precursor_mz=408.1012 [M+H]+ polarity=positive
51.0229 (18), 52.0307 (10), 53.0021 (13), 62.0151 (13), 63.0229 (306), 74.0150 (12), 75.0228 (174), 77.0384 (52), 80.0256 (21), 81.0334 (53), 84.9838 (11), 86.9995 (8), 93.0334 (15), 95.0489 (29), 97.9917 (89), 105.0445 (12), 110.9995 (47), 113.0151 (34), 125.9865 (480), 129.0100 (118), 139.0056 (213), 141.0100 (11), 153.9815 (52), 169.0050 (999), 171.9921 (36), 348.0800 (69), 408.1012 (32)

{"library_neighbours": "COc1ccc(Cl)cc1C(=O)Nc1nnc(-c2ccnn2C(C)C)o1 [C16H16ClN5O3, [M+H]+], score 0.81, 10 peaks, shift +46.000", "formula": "C20H19ClFNO5", "precursor_ion": "C20H20ClFNO5+", "fragments": "169.0050 C8H6ClO2+; 129.0100 C6H6ClO+; 125.9865 C6H3ClO+; 75.0228 C6H3+; 63.0229 C5H3+", "smiles": "COC(=O)C1CC(Oc2ccccc2F)CN1C(=O)c1cc(Cl)ccc1OC", "instrument": "Orbitrap ID-X, MSn scans merged into one pseudo-MS2", "collision_energy": "NCE 20/30/40/60 merged"}
